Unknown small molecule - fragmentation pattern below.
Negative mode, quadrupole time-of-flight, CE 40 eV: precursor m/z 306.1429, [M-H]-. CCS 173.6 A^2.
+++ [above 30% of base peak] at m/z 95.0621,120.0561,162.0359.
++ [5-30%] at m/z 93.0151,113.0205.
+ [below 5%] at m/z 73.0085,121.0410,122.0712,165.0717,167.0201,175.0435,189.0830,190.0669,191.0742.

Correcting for [M-H]-, the parent compound comes out at 306.1429 + 1.0073 = 307.1502 Da.
21 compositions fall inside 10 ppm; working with C16H19F2N3O (+1.8 ppm; RDBE 8).
Product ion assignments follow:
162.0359 C9H5FNO-, loss of C7H13FN2
122.0712 C6H8N3-, loss of C10H10F2O
121.0410 C6H5N2O-, loss of C10H13F2N
120.0561 C6H6N3-, loss of C10H12F2O
113.0205 C6H3F2-, loss of C10H15N3O
93.0151 C6H2F-, loss of C10H16FN3O
Substructure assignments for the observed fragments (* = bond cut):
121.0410 *C(=O)Cc1cc(C)[nH]n1
113.0205 *c1ccc(F)cc1F
Formula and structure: C16H19F2N3O; CCCC(NC(=O)Cc1cc(C)[nH]n1)c1ccc(F)cc1F
